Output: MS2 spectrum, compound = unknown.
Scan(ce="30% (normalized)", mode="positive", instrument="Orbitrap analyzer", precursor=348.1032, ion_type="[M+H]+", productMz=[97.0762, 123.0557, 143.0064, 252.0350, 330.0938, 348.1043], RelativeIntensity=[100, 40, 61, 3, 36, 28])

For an [M+H]+ ion, the uncharged species has mass 348.1032 - 1.0073 = 347.0959 Da.
Tolerance 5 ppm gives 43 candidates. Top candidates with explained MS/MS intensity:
C12H16F2N5O3P +0.1 ppm, 100%
C11H12F3N7O3 +1.6 ppm, 100%
C16H15ClFN5O +2.9 ppm, 100%
C15H15FN5O2P +3.4 ppm, 100%
C16H15ClFN5O or C11H12F3N7O3? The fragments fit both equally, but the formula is C16H15ClFN5O (+2.9 ppm, RDBE 11).
Can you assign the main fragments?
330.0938 C16H14ClFN5+, loss of water (H2O)
252.0350 C11H8ClFN3O+, loss of C5H8N2
143.0064 C7H5ClF+, loss of C9H11N5O
123.0557 C6H7N2O+, loss of C10H9ClFN3
97.0762 C5H9N2+, loss of C11H7ClFN3O
Likely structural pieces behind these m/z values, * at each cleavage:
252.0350 *C(=O)Nc1ccn(Cc2c(F)cccc2Cl)n1
143.0064 *Cc1c(F)cccc1Cl
123.0557 *C(=O)c1cn(C)nc1C
97.0762 *c1cn(C)nc1C
Structure: Cc1nn(C)cc1C(=O)Nc1ccn(Cc2c(F)cccc2Cl)n1 (C16H15ClFN5O).
